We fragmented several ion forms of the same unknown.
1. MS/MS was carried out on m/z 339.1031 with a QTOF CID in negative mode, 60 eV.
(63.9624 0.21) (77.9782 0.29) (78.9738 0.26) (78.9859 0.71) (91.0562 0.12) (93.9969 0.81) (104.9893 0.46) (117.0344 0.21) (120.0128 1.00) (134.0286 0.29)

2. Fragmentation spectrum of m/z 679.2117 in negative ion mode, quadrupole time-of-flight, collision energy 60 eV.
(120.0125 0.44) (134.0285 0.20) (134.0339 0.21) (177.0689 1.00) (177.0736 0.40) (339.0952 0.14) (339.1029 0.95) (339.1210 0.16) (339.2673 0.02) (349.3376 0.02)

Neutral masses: 340.1104 from 339.1031 as [M-H]-, 340.1095 from 679.2117 as [2M-H]-.
1. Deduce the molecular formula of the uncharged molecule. C15H20N2O5S
2. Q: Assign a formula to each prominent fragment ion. from the [M-H]- precursor, 134.0286 C4H8NO2S-, 120.0128 C3H6NO2S-, 104.9893 C2H3NO2S-, 93.9969 CH4NO2S-, 78.9859 CH3O2S-
3. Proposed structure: c1cc(CC(=O)N2CCN(S(C)(=O)=O)C(C)C2)ccc1C(=O)O
